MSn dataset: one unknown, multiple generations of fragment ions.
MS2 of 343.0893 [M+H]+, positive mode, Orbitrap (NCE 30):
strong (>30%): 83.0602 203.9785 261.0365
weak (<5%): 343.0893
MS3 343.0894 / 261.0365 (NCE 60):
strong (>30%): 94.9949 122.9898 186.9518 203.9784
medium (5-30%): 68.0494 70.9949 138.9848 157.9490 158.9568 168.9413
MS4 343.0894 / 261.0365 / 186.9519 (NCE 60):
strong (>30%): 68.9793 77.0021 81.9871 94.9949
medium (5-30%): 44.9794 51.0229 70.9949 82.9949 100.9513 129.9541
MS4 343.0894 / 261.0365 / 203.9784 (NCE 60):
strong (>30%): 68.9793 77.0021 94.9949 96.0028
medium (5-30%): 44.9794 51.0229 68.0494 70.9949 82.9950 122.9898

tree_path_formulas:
C13H19N4O3S2+, minus C4H6N2 gives C9H13N2O3S2+, minus C3H10N2 gives C6H3O3S2+
C13H19N4O3S2+, minus C4H6N2 gives C9H13N2O3S2+, minus C3H7N gives C6H6NO3S2+
What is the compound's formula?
C13H18N4O3S2
Q: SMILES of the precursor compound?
N(CCCn1ccnc1C)C(=O)c1sc(S(N)(=O)=O)cc1C
